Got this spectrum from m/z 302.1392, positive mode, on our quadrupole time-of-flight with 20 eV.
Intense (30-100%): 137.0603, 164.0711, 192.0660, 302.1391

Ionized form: [M+H]+. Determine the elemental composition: C17H19NO4. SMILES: COc1ccc2c(c1)N(C(=O)c1occc1C(C)C)CCO2.
